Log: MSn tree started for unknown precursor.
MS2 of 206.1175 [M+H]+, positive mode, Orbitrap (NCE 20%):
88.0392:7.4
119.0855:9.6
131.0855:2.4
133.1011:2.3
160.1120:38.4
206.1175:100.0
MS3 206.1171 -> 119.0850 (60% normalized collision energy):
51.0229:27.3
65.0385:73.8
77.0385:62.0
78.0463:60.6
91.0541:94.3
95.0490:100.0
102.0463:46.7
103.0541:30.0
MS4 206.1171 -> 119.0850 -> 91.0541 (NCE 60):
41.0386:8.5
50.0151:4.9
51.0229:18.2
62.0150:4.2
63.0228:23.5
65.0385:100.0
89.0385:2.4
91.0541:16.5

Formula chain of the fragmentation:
C12H16NO2+ -(C3H5NO2)-> C9H11+ -(C2H4)-> C7H7+
Q: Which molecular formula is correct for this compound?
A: C12H15NO2
Q: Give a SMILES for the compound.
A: Cc1cccc2c1CCN(CC(=O)O)C2
Q: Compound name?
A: 2-(5-methyl-1,2,3,4-tetrahydroisoquinolin-2-yl)acetic acid
